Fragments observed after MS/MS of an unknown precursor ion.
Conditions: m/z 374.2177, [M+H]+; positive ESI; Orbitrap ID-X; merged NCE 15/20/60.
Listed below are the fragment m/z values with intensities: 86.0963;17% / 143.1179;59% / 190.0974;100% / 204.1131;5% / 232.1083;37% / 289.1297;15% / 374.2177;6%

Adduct [M+H]+ -> M = 374.2177 - 1.0073 = 373.2104 Da
Exam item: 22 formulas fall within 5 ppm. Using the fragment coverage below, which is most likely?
C13H28N9O2P +0.2 ppm, 84%
C19H27N5O3 -2.6 ppm, 100%
C17H26F3N5O +4.0 ppm, 78%
Highest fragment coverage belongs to C19H27N5O3, which deviates by -2.6 ppm and has RDBE 9.
Assigned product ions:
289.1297 C14H17N4O3+, loss of piperidine (C5H11N)
232.1083 C12H14N3O2+, loss of C7H14N2O
190.0974 C10H12N3O+, loss of C9H16N2O2
143.1179 C7H15N2O+, loss of C12H13N3O2
86.0963 C5H12N+, loss of C14H16N4O3
Fragment-to-structure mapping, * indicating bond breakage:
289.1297 *C(=O)CNC(=O)CCc1c(C)c2c(C)nn(C)c2[nH]c1=O
232.1083 *C(=O)CCc1c(C)c2c(C)nn(C)c2[nH]c1=O
190.0974 *Cc1c(C)c2c(C)nn(C)c2[nH]c1=O
143.1179 *NCC(=O)N1CCCCC1
The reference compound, Cc1nn(C)c2[nH]c(=O)c(CCC(=O)NCC(=O)N3CCCCC3)c(C)c12, has the formula C19H27N5O3.
